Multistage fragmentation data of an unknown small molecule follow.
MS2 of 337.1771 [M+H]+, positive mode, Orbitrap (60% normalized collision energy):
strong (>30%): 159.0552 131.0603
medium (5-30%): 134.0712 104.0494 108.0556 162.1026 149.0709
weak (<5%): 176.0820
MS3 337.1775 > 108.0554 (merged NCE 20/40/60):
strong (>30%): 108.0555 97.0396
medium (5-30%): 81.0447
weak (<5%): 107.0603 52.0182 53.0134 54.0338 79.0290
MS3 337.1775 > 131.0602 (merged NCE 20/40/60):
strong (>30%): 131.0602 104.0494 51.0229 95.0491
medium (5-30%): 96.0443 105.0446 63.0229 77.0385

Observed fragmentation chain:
C18H21N6O+ -(C13H15N3O)-> C5H6N3+
C18H21N6O+ -(C10H14N4O)-> C8H7N2+
Formula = C18H20N6O
Smiles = Cc1cnc2cc(C(=O)NC3CCCN(c4ncccn4)C3)ccn12
